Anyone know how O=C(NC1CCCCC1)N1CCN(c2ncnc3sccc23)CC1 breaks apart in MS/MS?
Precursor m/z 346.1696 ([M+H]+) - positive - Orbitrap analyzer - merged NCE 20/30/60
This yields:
peak_mz <- c(44.0496, 55.0543, 70.0651, 113.0710, 135.0013, 137.0169, 151.0325, 152.0278, 178.0434, 204.0593, 221.0856, 247.0650, 346.1691)
y <- c(4, 3, 12, 4, 3, 4, 12, 4, 75, 8, 100, 5, 20)
ion <- c("C2H6N+", "C4H7+", "C4H8N+", "C5H9N2O+", "C6H3N2S+", "C6H5N2S+", NA, "C6H6N3S+", "C8H8N3S+", "C10H10N3S+", "C10H13N4S+", "C11H11N4OS+", "C17H24N5OS+")
